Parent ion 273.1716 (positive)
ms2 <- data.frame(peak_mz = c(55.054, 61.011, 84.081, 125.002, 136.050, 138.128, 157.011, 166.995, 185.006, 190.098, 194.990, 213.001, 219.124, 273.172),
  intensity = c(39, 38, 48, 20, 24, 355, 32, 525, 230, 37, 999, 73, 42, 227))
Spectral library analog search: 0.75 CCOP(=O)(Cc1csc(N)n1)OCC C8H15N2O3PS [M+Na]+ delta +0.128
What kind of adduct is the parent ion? [M+H]+
Formula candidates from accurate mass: C7H22ClFN8 (+1.2 ppm), C12H21FN4O2 (-1.9 ppm), C15H20N4O (+2.2 ppm), C13H25N2O2P (-3.8 ppm); 6 CHNOPSFCl formulas within 5 ppm
Formula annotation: C15H20N4O
Note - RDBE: 8
Instrument: Orbitrap ID-X
Which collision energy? NCE 30%
